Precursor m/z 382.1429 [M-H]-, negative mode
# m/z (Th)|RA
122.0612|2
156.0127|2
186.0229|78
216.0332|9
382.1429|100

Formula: C17H25N3O5S
RDB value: 7
Identify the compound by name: Veralipride
Tentative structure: C=CCN1CCCC1CNC(=O)c1cc(S(N)(=O)=O)cc(OC)c1OC
Instrument: Orbitrap ID-X
Energy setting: NCE 20%
